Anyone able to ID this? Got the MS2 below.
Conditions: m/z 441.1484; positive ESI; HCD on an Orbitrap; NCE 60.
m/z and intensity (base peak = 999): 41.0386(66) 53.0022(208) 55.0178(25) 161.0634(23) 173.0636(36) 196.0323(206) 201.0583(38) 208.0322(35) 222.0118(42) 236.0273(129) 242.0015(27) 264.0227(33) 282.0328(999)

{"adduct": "[M+H]+", "formula": "C23H22ClFN4O2", "smiles": "Cc1ccncc1N1CCN(C(=O)c2cn(C3CC3)c3cc(Cl)c(F)cc3c2=O)CC1"}
